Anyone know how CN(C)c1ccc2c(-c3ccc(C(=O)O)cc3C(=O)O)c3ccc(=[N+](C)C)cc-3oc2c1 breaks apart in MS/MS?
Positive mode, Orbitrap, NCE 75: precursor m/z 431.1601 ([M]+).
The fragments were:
mass|Abundance
342.1126|3
371.1387|8
387.1095|11
388.1178|4
399.0978|6
415.1294|100
431.1607|5
